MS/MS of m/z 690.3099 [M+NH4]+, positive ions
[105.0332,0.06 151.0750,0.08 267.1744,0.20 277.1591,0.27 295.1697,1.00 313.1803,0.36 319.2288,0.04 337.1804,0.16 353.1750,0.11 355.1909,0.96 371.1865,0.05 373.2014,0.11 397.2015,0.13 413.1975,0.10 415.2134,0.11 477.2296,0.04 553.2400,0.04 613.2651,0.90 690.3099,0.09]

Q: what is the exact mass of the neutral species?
672.2782
Neutral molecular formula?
C35H44O13
Peak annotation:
613.2651 C33H41O11+; 415.2134 C24H31O6+; 397.2015 C24H29O5+
What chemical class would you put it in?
Lipids and lipid-like molecules > Prenol lipids > Diterpenoids
Contained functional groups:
ester; ketone; alcohol; benzene ring
Which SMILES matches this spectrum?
CC(=O)OC1C2(O)CC(C)C(OC(=O)c3ccccc3)C2C(OC(=O)CO)C2(OC(C)=O)CC3C(=O)C(C)(C)CC3C1(C)C2OC(C)=O
Family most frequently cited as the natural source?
Euphorbiaceae
MS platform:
Orbitrap ID-X
Collision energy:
NCE 15
